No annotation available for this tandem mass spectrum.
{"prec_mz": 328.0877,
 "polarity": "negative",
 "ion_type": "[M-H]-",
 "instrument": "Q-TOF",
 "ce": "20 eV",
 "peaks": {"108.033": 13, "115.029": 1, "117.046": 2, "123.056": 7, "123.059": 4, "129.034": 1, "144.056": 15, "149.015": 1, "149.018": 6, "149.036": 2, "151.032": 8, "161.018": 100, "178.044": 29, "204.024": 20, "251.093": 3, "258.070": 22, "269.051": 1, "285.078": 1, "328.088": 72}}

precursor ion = C15H14N5O2S-
fragments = 258.070 C13H12N3OS-; 178.044 C8H8N3S-; 161.018 C8H5N2S-
formula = C15H15N5O2S
groups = methoxy; secondary amine; nitrile; urea; pyridine; thiophene
smiles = COc1ccc(NC(=O)Nc2sc3c(c2C#N)CCNC3)cn1
